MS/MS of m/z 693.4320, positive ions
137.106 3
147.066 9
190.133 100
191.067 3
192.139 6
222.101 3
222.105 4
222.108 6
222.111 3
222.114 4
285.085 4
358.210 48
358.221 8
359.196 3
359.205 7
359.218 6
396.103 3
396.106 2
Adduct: [2M+Na]+
Formula: C18H29N3O3
Fragments: 358.210 C18H29N3NaO3+, 222.111 C10H17NNaO3+, 190.133 C11H16N3+
Groups: carboxylic acid; amide; pyrazole
Smiles: CCn1nc(C)c(CN(C)C(=O)C2(C(=O)O)C(C)(C)C2(C)C)c1C
Instrument: Bruker timsTOF Pro 2
Collision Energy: 40 eV
Ccs: 247.3
